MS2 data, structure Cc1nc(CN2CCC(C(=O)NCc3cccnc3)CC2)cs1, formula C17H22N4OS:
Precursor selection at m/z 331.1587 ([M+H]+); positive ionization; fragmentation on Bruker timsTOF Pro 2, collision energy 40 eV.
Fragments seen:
(70.995 173); (82.065 52) = C5H8N+; (92.049 21) = C6H6N+; (112.022 999) = C5H6NS+; (195.094 39) = C10H15N2S+; (223.090 164) = C11H15N2OS+; (232.145 26) = C13H18N3O+
CCS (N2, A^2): 178.5
